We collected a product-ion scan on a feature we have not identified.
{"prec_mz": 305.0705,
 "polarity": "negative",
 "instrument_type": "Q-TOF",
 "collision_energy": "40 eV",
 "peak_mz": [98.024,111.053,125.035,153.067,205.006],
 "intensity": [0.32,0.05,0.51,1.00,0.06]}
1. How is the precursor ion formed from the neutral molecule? [M-H]-
2. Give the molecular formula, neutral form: C15H15ClN2O3
3. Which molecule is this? 2-(4-chlorophenyl)-N-cyclopropyl-N-(2,5-dioxopyrrolidin-3-yl)acetamide
4. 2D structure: O=C1CC(N(C(=O)Cc2ccc(Cl)cc2)C2CC2)C(=O)N1
